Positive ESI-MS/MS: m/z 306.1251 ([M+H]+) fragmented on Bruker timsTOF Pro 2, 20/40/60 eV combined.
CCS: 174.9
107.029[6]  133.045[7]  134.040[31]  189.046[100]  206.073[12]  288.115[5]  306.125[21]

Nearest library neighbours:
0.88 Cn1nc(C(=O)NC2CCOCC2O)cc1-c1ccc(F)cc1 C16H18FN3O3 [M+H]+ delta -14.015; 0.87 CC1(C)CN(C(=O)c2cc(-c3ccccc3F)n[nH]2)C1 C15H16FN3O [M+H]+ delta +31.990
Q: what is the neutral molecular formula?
C15H16FN3O3
Composition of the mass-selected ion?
C15H17FN3O3+
How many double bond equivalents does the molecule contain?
9
Propose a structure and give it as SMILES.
O=C(NC1CC(O)C(O)C1)c1cc(-c2ccccc2F)n[nH]1
State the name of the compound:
N-[(1R,3R,4S)-3,4-dihydroxycyclopentyl]-3-(2-fluorophenyl)-1H-pyrazole-5-carboxamide
